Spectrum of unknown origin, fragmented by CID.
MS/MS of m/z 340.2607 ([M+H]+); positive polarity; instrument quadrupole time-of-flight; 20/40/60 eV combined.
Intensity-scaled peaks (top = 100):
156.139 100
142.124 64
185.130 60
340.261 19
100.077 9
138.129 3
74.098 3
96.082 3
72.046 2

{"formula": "C18H33N3O3", "smiles": "CCN(CC)C(=O)CCCNC(=O)N1CCCC2(CCCCO2)C1"}
